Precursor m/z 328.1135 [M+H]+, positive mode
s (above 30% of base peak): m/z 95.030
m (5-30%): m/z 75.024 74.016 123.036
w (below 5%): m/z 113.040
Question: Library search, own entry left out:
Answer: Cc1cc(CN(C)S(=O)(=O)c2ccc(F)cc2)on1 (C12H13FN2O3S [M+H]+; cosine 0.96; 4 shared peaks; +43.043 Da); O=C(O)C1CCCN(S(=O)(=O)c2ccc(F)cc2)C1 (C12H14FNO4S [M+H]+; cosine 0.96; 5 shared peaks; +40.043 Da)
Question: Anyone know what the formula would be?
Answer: C14H18FN3O3S
Question: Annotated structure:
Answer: CN(Cc1noc(C(C)(C)C)n1)S(=O)(=O)c1ccc(F)cc1
Question: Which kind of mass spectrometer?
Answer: Bruker timsTOF Pro 2
Question: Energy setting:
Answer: 60 eV
Question: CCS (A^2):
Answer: 172.0
